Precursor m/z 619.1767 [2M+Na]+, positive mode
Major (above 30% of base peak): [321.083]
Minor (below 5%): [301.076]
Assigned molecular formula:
C14H13F3N2O2
Annotated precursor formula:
C28H26F6N4NaO4+
Instrument:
Bruker timsTOF Pro 2
Energy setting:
stepped 20/40/60 eV
Collision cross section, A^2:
234.0
